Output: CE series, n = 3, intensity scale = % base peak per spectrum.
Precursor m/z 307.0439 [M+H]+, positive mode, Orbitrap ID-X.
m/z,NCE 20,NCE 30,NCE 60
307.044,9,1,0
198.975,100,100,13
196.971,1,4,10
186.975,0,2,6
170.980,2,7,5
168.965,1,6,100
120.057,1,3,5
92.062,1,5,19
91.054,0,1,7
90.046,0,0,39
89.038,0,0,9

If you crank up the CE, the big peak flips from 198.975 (C8H8BrO+) to 168.965 (C7H6Br+).
Q: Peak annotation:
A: 198.975 C8H8BrO+; 168.965 C7H6Br+; 92.062 C7H8+; 90.046 C7H6+
Q: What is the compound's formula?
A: C14H15BrN2O
Q: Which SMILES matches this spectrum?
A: COc1ccc(Br)cc1CNCc1ccncc1
